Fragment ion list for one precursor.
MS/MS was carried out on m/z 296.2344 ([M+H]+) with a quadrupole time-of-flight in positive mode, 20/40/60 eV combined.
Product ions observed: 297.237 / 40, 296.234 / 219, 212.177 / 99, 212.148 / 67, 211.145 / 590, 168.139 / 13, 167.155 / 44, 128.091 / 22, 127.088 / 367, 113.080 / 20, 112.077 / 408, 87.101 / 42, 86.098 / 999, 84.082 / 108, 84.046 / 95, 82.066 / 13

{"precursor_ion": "C16H30N3O2+", "formula": "C16H29N3O2", "smiles": "CCN(C(=O)NC1CCN(C(=O)CC(C)C)CC1)C1CC1", "name": "3-cyclopropyl-3-ethyl-1-[1-(3-methylbutanoyl)piperidin-4-yl]urea"}
